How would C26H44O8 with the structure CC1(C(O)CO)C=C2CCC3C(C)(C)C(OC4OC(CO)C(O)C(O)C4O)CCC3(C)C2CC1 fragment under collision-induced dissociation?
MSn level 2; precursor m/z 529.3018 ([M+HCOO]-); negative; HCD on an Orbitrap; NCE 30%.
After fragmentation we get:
- Large (above 30% of base peak): 44.998
- Medium (5-30%): 161.045
- Small (below 5%): 101.024, 71.013, 483.294, 113.024
